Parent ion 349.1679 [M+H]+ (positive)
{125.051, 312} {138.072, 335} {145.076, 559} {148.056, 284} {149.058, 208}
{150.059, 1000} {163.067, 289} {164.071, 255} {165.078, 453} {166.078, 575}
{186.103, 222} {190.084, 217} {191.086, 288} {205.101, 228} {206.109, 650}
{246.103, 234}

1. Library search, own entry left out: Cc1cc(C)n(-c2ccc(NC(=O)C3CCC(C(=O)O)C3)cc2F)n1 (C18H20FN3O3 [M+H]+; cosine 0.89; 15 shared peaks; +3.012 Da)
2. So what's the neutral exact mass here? 348.1598
3. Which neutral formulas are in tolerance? C16H29Cl2F3 (+2.2 ppm), C17H21FN4O3 (+2.5 ppm), C14H25FN4O3S (-7.2 ppm), C15H20F4N4O (+9.5 ppm), C19H24O6 (+9.6 ppm); 58 CHNOPSFCl formulas within 10 ppm
4. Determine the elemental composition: C17H21FN4O3
5. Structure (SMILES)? CCOC(=O)NCCC(=O)Nc1ccc(-n2nc(C)cc2C)c(F)c1
6. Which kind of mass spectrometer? Bruker timsTOF Pro 2
7. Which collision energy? 60 eV
8. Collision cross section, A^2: 189.3
